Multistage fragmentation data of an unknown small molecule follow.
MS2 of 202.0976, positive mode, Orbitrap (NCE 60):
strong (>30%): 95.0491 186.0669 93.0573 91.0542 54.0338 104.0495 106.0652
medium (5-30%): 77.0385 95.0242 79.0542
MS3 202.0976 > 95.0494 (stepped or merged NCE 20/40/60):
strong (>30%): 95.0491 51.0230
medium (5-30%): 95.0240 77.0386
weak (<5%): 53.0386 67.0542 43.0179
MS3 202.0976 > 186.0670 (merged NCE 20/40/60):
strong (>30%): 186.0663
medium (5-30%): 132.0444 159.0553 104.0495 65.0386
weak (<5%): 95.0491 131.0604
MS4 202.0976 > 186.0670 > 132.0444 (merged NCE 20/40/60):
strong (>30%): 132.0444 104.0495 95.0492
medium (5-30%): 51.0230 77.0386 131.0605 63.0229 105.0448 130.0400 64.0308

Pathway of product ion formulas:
C11H12N3O+ -(CH4)-> C10H8N3O+ -(C2H2N2)-> C8H6NO+
Ion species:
[M]+
Give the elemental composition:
C11H12N3O+
Can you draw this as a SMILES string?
COc1cc(N)cn[n+]1-c1ccccc1
Name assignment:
amezinium
